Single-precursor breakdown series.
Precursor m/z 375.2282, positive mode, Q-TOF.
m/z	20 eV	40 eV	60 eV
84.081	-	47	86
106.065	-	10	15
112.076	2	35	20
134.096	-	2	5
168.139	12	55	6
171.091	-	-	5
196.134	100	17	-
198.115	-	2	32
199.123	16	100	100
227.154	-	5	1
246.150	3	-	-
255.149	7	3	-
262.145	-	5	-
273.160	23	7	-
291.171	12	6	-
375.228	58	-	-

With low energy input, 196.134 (C11H18NO2+) is the prominent product ion; with high energy input, 199.123 (C13H15N2+) is.
ADDUCT	[M+H]+
FRAGMENTS	291.171 C16H23N2O3+; 273.160 C16H21N2O2+; 199.123 C13H15N2+; 196.134 C11H18NO2+; 168.139 C10H18NO+; 112.076 C6H10NO+; 106.065 C7H8N+; 84.081 C5H10N+
FORMULA	C21H30N2O4
NAME	3-{4-[1-(2,2-dimethylpropanoyl)piperidine-3-amido]phenyl}-2-methylpropanoic acid
SMILES	CC(Cc1ccc(NC(=O)C2CCCN(C(=O)C(C)(C)C)C2)cc1)C(=O)O
